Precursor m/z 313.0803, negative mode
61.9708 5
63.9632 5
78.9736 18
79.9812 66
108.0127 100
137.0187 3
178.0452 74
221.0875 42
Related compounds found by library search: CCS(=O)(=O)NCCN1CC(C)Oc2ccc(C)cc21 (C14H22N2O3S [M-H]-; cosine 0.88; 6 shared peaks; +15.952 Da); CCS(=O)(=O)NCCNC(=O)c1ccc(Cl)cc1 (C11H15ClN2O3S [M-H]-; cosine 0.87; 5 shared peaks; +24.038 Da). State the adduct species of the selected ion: [M-H]-. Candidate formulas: C20H14N2S (-0.6 ppm), C12H18N4O2S2 (+1.5 ppm), C9H11FN8O4 (-3.7 ppm), C10H23N2O3PS2 (-3.8 ppm), C12H13ClF2N6 (+5.6 ppm); 63 CHNOPSFCl formulas within 10 ppm. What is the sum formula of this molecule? C12H18N4O2S2. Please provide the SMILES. CCS(=O)(=O)NCCNc1nc(C)nc2scc(C)c12. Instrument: Bruker timsTOF Pro 2. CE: 40 eV. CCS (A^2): 170.5.
